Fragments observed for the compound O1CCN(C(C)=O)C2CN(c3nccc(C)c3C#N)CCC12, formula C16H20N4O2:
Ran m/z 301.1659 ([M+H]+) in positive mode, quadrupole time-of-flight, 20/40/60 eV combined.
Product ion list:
strong (>30%): 301.1673 [C16H21N4O2+]
medium (5-30%): 146.0723 [C8H8N3+] 198.1034 [C12H12N3+] 216.1138 [C12H14N3O+] 259.1558 [C14H19N4O+]
weak (<5%): 86.0607 [C4H8NO+] 100.0763 [C5H10NO+] 117.0455 [C7H5N2+] 126.0921 [C7H12NO+] 158.0728 [C9H8N3+] 170.0735 186.1033 [C11H12N3+]
